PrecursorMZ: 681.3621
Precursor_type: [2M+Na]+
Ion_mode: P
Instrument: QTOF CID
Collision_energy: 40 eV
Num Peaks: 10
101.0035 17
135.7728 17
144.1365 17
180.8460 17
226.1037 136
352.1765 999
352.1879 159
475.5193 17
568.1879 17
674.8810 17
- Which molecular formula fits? C17H23N5O2
- Which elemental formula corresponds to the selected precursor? C34H46N10NaO4+
- What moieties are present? lactam; secondary amine; pyridine
- Identify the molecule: (4R,5S)-4-{[(3-tert-butyl-1,2,4-oxadiazol-5-yl)methyl]amino}-1-methyl-5-(pyridin-3-yl)pyrrolidin-2-one
- Enter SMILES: C(NC1CC(=O)N(C)C1c1cccnc1)c1nc(C(C)(C)C)no1
